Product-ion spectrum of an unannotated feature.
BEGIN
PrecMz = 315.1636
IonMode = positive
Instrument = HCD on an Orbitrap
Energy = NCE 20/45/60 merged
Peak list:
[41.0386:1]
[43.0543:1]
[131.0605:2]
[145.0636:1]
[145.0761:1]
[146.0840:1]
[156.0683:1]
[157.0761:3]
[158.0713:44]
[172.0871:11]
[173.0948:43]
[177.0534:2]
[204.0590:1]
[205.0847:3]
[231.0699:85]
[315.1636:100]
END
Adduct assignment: [M+H]+. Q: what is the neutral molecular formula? C17H22N4S. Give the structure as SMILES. CCCCCCSc1nnc2c(n1)[nH]c1ccc(CC)cc12.
